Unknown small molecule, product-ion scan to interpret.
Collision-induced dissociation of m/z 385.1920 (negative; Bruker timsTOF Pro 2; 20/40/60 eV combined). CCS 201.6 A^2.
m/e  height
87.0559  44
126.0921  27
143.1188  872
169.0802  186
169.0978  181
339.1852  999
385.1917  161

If [M+HCOO]- is correct, the neutral compound is 385.1920 - 44.9982 = 340.1938 Da.
Of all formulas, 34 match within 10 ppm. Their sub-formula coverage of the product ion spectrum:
C9H28N10S2 -0.5 ppm, 100%
C16H28N4O2S +1.5 ppm, 100%
C11H29ClN8S +4.0 ppm, 100%
C11H26F2N8S -9.2 ppm, 100%
Fragment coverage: C16H28N4O2S equals C9H28N10S2. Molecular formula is C16H28N4O2S (+1.5 ppm, RDBE 5).
Fragment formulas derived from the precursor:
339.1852 C16H27N4O2S-, loss of formic acid from the adduct (CH2O2)
169.0978 C8H13N2O2-, loss of C9H16N2O2S
169.0802 C8H13N2S-, loss of C9H16N2O4
143.1188 C7H15N2O-, loss of C10H14N2O3S
87.0559 C3H7N2O-, loss of C14H22N2O3S
Interpreted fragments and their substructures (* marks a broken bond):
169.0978 *C(=O)NC(C)C(=O)NC(C)(C)C
169.0802 *NCc1csc(C(C)(C)C)n1
143.1188 *NC(C)C(=O)NC(C)(C)C
Compound: CC(NC(=O)NCc1csc(C(C)(C)C)n1)C(=O)NC(C)(C)C; Formula: C16H28N4O2S
